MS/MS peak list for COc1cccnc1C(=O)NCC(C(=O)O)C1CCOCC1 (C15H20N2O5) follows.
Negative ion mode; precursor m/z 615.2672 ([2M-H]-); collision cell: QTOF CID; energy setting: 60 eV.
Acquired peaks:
119.0254	4	C6H3N2O-
137.0348	22	C6H5N2O2-
143.0718	4	C7H11O3-
151.0520	41	C7H7N2O2-
155.0727	4	C8H11O3-
307.1291	100	C15H19N2O5-
